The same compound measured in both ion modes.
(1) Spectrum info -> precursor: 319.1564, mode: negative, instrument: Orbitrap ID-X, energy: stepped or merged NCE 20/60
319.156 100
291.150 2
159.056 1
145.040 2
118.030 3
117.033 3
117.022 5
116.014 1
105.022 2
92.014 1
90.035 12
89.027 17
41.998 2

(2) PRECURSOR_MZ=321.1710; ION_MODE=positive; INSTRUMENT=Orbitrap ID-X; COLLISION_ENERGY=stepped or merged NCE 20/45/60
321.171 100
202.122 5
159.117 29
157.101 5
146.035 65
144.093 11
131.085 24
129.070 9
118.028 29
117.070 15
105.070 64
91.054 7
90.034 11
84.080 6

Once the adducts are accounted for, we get 320.1637 from 319.1564 as [M-H]-; 320.1637 from 321.1710 as [M+H]+.
Give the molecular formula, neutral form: C19H20N4O
Fragment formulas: from the [M+H]+ precursor, 159.117 C12H15+, 146.035 C7H4N3O+, 131.085 C10H11+, 117.070 C9H9+, 105.070 C8H9+
Report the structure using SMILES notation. Cc1ccccc1C1CCN(C(=O)c2ccc3n[nH]nc3c2)CC1
